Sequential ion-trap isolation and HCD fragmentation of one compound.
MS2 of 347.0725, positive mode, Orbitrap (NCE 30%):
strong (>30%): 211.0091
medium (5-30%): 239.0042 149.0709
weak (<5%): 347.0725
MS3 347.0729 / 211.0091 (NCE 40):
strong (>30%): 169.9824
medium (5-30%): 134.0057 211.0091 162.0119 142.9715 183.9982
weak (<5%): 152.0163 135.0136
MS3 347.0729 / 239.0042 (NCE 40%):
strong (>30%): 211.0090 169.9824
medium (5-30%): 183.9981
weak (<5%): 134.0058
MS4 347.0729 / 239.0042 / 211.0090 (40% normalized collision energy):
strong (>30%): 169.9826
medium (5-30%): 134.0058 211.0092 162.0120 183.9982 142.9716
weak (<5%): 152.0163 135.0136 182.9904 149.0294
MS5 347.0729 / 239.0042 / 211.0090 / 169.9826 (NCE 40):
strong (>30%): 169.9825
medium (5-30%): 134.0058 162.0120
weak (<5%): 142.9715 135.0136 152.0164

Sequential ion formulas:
C16H16ClN4OS+, minus C7H8N2O gives C9H8ClN2S+
C16H16ClN4OS+, minus C6H8N2 gives C10H8ClN2OS+, minus CO gives C9H8ClN2S+, minus C2H3N gives C7H5ClNS+
{"adduct": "[M+H]+", "formula": "C16H15ClN4OS", "smiles": "CN(CC(=O)NCc1ccncc1)c1nc2c(Cl)cccc2s1"}
